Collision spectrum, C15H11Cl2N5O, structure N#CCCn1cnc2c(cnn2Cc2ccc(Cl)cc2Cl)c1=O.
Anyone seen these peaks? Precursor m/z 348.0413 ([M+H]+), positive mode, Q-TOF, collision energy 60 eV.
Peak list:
| m/z | rel. int. |
|---|---|
| 89.0391 | 8 |
| 99.0001 | 6 |
| 123.0000 | 27 |
| 124.0073 | 12 |
| 132.9609 | 5 |
| 158.9766 | 100 |
CCS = 179.2
